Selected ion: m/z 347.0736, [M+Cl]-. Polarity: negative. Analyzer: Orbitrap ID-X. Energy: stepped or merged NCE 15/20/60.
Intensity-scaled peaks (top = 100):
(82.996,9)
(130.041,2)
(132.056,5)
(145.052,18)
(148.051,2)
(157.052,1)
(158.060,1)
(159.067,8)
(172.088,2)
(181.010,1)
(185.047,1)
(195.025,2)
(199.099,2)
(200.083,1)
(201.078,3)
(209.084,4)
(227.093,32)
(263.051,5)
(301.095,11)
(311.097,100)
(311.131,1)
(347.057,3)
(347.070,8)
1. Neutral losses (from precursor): ClH (hydrogen chloride) to 311.097
2. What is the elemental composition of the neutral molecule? C16H16N4OS
3. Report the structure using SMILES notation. c1(C(O)(CNc2ncnc3ncccc23)C2CC2)cccs1
